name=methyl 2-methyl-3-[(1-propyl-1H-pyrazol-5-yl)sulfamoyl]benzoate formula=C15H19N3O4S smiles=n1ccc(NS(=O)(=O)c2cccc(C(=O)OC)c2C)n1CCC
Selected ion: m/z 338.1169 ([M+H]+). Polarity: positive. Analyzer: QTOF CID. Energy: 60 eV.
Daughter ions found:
      mass       Int.
    77.038          4
    82.040          4
    83.048        100
    89.039          8
    90.047          9
    91.055         10
    96.056         37
   109.011          5
   118.042          5
   165.001          4
   170.073          4
